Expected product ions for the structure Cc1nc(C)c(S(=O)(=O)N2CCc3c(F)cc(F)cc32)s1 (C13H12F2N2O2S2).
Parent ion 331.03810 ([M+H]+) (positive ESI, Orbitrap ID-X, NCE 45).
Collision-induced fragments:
42.03368 18 C2H4N+
44.97927 4
57.06965 4
58.99472 12
60.00257 13
70.06499 4
72.00246 24
73.01028 20
75.01337 6
113.02898 95 C5H7NS+
114.03680 100 C5H8NS+
129.02390 12
151.07487 5
154.04591 20 C8H6F2N+
155.05368 47
177.99895 19 C5H8NO2S2+
